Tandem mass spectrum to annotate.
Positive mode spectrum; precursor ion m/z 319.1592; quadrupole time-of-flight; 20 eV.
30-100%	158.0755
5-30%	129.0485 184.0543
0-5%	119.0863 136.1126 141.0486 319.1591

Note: [M+H]+ assumed; M = 319.1592 - 1.0073 = 318.1519 Da.
Mass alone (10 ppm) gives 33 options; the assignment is C16H22N4OS, error +1.5 ppm, RDBE 8.
With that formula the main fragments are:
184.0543 C7H10N3OS+, loss of C9H13N
158.0755 C6H12N3S+, loss of C10H11NO
129.0485 C5H9N2S+, loss of C11H14N2O
119.0863 C9H11+, loss of C7H12N4OS
Rough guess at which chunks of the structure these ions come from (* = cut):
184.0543 *C(=O)NCc1nnc(C(C)C)s1
158.0755 *NCc1nnc(C(C)C)s1
129.0485 *c1nnc(C(C)C)s1
119.0863 *CCc1ccccc1C
Correct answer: Cc1ccccc1CCNC(=O)NCc1nnc(C(C)C)s1 with formula C16H22N4OS
